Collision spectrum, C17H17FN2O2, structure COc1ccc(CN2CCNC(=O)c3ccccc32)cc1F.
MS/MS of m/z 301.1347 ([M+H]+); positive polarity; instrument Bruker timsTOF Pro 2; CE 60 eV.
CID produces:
strong (>30%): 139.0529 96.0373
medium (5-30%): 154.1375 107.0526
weak (<5%): 300.1242 157.0491
